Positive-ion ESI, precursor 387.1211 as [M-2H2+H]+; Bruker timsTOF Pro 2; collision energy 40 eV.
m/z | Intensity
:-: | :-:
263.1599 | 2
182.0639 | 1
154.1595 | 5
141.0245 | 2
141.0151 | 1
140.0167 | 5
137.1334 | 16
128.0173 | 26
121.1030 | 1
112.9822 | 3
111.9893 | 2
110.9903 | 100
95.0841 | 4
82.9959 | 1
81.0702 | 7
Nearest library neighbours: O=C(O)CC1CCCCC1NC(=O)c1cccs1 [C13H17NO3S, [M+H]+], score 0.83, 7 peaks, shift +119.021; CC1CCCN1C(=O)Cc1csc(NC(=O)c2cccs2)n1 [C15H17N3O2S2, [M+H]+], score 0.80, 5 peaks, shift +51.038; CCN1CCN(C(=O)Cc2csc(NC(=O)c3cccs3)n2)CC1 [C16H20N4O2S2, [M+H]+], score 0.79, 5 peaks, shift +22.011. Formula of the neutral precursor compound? C20H26N2O2S2. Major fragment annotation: 154.1595 C10H20N+, 140.0167 C6H6NOS+, 137.1334 C10H17+, 128.0173 C5H6NOS+, 110.9903 C5H3OS+, 95.0841 C7H11+, 81.0702 C6H9+. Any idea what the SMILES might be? CC1(C)CC(NC(=O)c2cccs2)CC(C)(CNC(=O)c2cccs2)C1.
